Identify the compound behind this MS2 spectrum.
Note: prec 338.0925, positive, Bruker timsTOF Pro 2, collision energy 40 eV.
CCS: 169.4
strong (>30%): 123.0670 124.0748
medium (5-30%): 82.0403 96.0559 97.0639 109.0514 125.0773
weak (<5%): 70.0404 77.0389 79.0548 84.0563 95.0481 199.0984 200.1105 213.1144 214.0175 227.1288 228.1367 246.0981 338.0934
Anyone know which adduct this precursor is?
[M+H]+
Monoisotopic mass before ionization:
337.0845
Looking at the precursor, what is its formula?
C13H16N5O4S+
Annotate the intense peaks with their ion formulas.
124.0748 C7H10NO+; 123.0670 C5H7N4+; 109.0514 C4H5N4+; 96.0559 C4H6N3+; 82.0403 C3H4N3+
Fragment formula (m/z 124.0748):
C7H10NO+
Loss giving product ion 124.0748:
C6H6N4O3S
Key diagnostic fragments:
77.0389 = phenyl
Composition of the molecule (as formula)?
C13H15N5O4S
Degree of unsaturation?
9
Functional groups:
aniline nitrogen, nitro, sulfonamide, benzene ring
Predicted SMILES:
Cc1cc([N+](=O)[O-])c(S(=O)(=O)N2CCCn3ncnc32)cc1C
